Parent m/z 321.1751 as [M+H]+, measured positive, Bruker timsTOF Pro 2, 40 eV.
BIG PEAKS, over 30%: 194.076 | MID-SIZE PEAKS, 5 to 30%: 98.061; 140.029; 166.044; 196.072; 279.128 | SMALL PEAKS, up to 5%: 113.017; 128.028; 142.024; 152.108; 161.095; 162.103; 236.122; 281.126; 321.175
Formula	C16H24N4OS
Groups	lactam; thioether; piperidine
Smiles	CC(C)Sc1ccc(N2CCCC(N3CCCC3=O)C2)nn1
